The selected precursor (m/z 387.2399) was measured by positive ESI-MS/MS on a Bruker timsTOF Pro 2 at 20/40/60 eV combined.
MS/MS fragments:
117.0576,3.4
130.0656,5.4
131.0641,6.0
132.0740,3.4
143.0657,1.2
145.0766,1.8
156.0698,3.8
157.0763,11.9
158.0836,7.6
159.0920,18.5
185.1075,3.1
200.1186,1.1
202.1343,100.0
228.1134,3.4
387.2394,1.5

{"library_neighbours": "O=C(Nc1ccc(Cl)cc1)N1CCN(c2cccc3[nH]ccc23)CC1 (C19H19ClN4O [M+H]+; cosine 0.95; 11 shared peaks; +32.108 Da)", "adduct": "[M+H]+", "candidate_formulas": "C12H32FN8O3P (+1.9 ppm), C21H30N4O3 (+2.2 ppm), C11H31FN10O2S (-2.6 ppm); 51 CHNOPSFCl formulas within 10 ppm", "formula": "C21H30N4O3", "fragments": "202.1343 C12H16N3+; 159.0920 C10H11N2+; 158.0836 C10H10N2+; 157.0763 C10H9N2+; 130.0656 C9H8N+", "groups": "methoxy, aniline nitrogen, urea, benzene ring, indole, piperazine", "smiles": "COCC(NC(=O)N1CCN(c2cccc3[nH]ccc23)CC1)C1CCOCC1"}
